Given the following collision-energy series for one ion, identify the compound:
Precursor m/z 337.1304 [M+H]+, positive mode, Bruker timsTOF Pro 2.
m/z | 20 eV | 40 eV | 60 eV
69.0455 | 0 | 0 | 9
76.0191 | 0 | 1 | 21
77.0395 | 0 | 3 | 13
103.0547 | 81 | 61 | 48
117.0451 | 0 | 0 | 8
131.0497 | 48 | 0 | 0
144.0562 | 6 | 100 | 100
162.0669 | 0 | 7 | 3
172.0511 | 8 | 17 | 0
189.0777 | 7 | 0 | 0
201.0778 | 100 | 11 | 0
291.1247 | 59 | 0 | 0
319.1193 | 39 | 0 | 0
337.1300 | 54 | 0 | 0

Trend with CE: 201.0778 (C10H9N4O+) dominant early, 144.0562 (C8H6N3+) dominant late.
Formula	C18H16N4O3
Name	2-phenyl-3-{[4-(1H-pyrazol-1-yl)pyridin-2-yl]formamido}propanoic acid
Smiles	O=C(NCC(C(=O)O)c1ccccc1)c1cc(-n2cccn2)ccn1
